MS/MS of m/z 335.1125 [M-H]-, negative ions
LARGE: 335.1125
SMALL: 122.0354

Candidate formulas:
C16H15F3N4O (-0.1 ppm), C12H20F4O6 (+0.5 ppm), C14H20N6S2 (+2.1 ppm), C9H22ClFN4O6 (-4.2 ppm); 37 CHNOPSFCl formulas within 5 ppm
Molecular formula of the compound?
C16H15F3N4O
Propose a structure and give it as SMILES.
C(C)(C)(c1cccc(C(F)(F)F)c1)c1noc(-c2cc(C)[nH]n2)n1
Which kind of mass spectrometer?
Orbitrap ID-X
Which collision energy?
20% (normalized)
